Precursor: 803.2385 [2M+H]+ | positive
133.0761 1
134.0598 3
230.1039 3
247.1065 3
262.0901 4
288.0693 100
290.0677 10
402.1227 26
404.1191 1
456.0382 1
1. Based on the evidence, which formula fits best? C18H19N5O4S
2. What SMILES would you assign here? Cc1ccc(S(=O)(=O)N(C)c2ccc(C(=O)NCc3n[nH]c(=O)[nH]3)cc2)cc1
3. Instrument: Bruker timsTOF Pro 2
4. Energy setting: 40 eV
5. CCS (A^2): 270.6
